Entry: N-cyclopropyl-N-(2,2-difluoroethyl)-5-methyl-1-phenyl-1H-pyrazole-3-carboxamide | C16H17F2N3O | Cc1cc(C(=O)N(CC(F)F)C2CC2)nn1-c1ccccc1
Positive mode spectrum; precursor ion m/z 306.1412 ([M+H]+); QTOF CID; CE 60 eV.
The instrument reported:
peakList <- data.frame(peak_mz = c(185.072, 157.077, 156.069, 155.062, 142.054, 140.050, 130.066, 128.059, 116.050, 103.055, 89.039, 77.039),
  ab = c(25, 24, 14, 13, 54, 9, 34, 24, 92, 13, 100, 33))
Ion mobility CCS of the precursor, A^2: 166.0
